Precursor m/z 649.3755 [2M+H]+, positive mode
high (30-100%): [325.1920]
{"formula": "C20H24N2O2", "precursor_ion": "C40H49N4O4+", "fragments": "325.1920 C20H25N2O2+", "instrument": "Bruker timsTOF Pro 2", "collision_energy": "20 eV", "ccs": "280.0"}
